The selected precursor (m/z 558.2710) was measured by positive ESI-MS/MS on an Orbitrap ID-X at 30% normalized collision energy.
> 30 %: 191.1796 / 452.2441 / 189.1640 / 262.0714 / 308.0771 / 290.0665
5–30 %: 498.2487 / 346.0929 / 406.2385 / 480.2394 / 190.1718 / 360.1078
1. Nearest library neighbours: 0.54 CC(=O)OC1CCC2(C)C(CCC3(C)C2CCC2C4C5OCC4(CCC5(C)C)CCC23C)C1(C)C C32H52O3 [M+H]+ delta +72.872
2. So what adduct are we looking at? [M+H]+
3. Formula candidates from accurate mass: C30H39NO9 (+2.2 ppm), C22H43N3O11S (+3.4 ppm), C23H45ClF4NO5P (-4.1 ppm), C16H39F3N9O7P (-4.5 ppm); 158 CHNOPSFCl formulas within 5 ppm
4. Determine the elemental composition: C30H39NO9
5. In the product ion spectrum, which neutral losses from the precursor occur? C2H4O2 (acetic acid) to 498.2487
6. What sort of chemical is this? Organic acids and derivatives > Carboxylic acids and derivatives > Amino acids, peptides, and analogues
7. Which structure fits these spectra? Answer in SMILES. CC(=O)OC1CCC2(C)C(CCC(C)C23Cc2c(O)cc4c(c2O3)CN(C(CCC(=O)O)C(=O)O)C4=O)C1(C)C
